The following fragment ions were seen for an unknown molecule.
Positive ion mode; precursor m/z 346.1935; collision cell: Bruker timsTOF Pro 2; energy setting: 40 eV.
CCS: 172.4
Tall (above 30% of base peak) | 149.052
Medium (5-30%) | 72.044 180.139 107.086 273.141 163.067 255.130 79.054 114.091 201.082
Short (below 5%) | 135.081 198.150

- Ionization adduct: [M+H]+
- Which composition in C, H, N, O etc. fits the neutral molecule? C19H24FN3O2
- Translate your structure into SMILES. c1(C#N)c(F)cccc1N1CCC(C2CCC(C(=O)N(C)C)O2)CC1
